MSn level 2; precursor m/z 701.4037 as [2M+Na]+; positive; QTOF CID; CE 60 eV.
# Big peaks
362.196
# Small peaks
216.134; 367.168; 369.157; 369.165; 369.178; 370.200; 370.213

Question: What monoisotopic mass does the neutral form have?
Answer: 339.2059
Question: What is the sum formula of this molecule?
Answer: C19H25N5O
Question: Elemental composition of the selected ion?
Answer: C38H50N10NaO2+
Question: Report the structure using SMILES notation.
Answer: Cc1cc(C)nc(-n2cc(C(=O)N3CC4CCC3C4)c(C(C)C)n2)n1
